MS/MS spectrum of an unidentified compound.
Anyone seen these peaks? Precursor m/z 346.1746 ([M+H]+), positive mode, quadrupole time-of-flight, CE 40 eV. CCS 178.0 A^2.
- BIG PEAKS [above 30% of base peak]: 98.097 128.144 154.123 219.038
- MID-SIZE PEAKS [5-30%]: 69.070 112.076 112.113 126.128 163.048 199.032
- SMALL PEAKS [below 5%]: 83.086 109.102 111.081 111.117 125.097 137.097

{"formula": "C16H22F3N3O2", "groups": "urea, pyridine, piperidine, trifluoromethyl", "smiles": "CC1CCN(C(=O)Nc2cccn(CC(F)(F)F)c2=O)CC1(C)C", "name": "3,3,4-trimethyl-N-[2-oxo-1-(2,2,2-trifluoroethyl)-1,2-dihydropyridin-3-yl]piperidine-1-carboxamide"}
